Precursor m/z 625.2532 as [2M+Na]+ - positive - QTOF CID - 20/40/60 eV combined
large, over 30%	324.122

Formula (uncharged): C17H19NO4. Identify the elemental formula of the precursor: C34H38N2NaO8+. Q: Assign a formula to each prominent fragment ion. 324.122 C17H19NNaO4+.
